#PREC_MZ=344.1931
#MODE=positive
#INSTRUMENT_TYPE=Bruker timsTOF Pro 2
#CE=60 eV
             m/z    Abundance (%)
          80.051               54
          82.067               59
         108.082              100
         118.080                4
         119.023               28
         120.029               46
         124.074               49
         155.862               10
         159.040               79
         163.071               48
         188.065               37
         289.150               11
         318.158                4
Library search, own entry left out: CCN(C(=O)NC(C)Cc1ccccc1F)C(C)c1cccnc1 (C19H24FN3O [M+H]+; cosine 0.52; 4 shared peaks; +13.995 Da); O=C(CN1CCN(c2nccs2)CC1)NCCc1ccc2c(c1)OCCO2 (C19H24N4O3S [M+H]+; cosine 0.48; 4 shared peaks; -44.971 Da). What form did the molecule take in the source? [M+H]+. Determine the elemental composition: C17H24F3N3O. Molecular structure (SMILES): C(F)(F)(F)c1ccc(C2C(CNC(=O)CNC)CCCN2C)cc1. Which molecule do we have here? N-({1-methyl-2-[4-(trifluoromethyl)phenyl]piperidin-3-yl}methyl)-2-(methylamino)acetamide.
